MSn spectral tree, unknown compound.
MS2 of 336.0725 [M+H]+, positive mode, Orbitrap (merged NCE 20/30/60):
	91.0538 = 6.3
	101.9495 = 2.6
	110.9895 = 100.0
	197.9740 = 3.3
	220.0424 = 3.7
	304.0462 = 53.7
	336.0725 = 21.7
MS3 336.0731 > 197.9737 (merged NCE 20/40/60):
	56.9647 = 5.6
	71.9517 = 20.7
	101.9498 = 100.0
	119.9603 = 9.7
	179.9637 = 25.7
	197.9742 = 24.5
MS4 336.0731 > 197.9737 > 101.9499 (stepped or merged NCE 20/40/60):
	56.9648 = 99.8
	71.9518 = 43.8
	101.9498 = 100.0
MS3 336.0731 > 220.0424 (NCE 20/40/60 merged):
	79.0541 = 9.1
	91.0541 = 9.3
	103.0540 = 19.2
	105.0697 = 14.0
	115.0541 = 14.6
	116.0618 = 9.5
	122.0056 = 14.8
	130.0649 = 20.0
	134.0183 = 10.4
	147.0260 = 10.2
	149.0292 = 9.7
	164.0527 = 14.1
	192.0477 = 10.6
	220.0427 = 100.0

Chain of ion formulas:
C16H18NO3S2+ -(C5H8OS)-> C11H10NO2S+
Question: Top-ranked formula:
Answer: C16H17NO3S2
Question: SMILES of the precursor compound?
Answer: COC(=O)c1c(NC(=O)c2cccs2)sc2c1CCC(C)C2
